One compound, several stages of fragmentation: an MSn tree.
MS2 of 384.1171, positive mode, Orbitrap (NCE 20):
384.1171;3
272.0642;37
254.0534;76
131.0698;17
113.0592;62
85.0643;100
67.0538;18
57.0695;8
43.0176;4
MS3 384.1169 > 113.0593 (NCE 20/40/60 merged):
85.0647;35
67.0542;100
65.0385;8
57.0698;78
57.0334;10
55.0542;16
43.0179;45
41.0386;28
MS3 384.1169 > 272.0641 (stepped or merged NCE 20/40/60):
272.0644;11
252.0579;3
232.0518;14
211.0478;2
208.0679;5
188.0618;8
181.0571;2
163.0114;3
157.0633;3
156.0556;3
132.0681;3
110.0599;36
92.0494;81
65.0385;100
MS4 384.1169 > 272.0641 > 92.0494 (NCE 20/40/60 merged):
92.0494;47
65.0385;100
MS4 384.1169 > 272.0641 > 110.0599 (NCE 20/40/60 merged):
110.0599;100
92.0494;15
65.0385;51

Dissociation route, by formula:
C17H17F3N3O4+ -(C11H8F3N3O2)-> C6H9O2+
C17H17F3N3O4+ -(C6H8O2)-> C11H9F3N3O2+ -(C5H3F3N2O2)-> C6H6N+
C17H17F3N3O4+ -(C6H8O2)-> C11H9F3N3O2+ -(C5HF3N2O)-> C6H8NO+
Question: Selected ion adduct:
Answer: [M+H]+
Question: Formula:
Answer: C17H16F3N3O4
Question: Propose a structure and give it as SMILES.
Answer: C(F)(F)(F)c1c(C(=O)O)cnn1-c1cccc(NC(=O)C2CCCOC2)c1
